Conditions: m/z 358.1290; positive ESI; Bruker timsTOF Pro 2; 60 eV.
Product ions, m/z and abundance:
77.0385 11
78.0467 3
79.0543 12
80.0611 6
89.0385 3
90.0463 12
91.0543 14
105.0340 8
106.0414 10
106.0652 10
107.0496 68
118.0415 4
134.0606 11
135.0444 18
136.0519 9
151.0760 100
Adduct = [M+H]+
Formula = C19H19NO6
Groups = carboxylic acid; amide; methoxy; benzene ring
Smiles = COc1ccc(CC(=O)N2CC(C(=O)O)Oc3ccccc32)cc1OC
Name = 4-[2-(3,4-dimethoxyphenyl)acetyl]-3,4-dihydro-2H-1,4-benzoxazine-2-carboxylic acid
